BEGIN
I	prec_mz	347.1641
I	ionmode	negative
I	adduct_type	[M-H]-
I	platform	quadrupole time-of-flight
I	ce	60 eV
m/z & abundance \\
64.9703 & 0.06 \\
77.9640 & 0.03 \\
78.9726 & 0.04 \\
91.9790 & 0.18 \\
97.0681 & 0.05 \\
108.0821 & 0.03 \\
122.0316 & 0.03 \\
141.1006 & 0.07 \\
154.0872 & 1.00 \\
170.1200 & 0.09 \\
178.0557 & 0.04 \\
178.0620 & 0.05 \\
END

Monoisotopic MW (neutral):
348.1719
Parent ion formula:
C15H27N2O5S-
Major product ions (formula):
178.0557 C6H12NO3S-; 170.1200 C9H16NO2-; 154.0872 C8H12NO2-; 78.9726 HNO2S-; 64.9703 HO2S-
What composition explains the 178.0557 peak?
C6H12NO3S-
Which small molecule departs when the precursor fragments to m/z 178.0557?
C9H15NO2
Molecular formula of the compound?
C15H28N2O5S
Sum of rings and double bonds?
3
Functional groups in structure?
carboxylic acid, sulfonamide, piperidine, morpholine
Please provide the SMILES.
CC1(C)CN(S(=O)(=O)N2CCCC(C(C)(C)C(=O)O)C2)CCO1
